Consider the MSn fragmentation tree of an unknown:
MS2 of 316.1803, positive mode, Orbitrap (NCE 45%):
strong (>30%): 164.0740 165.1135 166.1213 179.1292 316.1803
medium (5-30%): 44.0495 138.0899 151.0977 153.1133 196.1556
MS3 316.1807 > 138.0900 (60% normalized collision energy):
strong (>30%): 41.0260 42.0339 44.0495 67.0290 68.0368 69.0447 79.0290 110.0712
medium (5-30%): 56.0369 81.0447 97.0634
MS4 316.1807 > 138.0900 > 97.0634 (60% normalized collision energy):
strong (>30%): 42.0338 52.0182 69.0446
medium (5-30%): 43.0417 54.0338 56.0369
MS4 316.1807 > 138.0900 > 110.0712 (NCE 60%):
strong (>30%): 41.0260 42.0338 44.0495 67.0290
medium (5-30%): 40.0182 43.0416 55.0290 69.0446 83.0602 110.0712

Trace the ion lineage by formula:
C13H26N5O2S+ -(C7H16NO2S)-> C6H10N4+ -(C2H3N)-> C4H7N3+
C13H26N5O2S+ -(C7H16NO2S)-> C6H10N4+ -(CH2N)-> C5H8N3+
Ion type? [M+H]+. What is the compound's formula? C13H25N5O2S. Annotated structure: CCCCS(=O)(=O)NCCNc1cc(NCC)nc(C)n1.
